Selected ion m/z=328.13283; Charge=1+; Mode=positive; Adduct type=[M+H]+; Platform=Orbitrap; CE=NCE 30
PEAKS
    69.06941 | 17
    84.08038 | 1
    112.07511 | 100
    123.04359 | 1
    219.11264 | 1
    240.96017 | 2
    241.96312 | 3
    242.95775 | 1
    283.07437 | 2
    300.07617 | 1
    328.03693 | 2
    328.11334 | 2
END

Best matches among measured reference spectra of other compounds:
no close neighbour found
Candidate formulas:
C14H21N3O4S (+0.8 ppm), C13H19FN5O2P (-1.5 ppm), C11H22FN3O5S (-2.6 ppm), C12H26NO5PS (-4.2 ppm), C10H20F2N5O3P (-5.0 ppm); 28 CHNOPSFCl formulas within 5 ppm
So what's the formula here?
C14H21N3O4S
Major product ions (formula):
112.07511 C6H10NO+; 69.06941 C5H9+
Sum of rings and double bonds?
6
Report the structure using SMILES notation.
CN(C)S(=O)(=O)Nc1cccc(OC(=O)N2CCCCC2)c1
